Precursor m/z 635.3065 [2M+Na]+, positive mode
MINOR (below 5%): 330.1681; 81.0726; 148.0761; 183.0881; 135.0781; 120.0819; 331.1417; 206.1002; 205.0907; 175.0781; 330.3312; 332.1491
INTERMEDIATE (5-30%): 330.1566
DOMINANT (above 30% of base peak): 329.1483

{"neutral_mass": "306.1580", "formula": "C16H22N2O4", "smiles": "CCC1C(=O)NCCN1C(=O)CCOc1ccc(OC)cc1", "instrument": "Bruker timsTOF Pro 2", "collision_energy": "60 eV", "ccs": "239.1"}
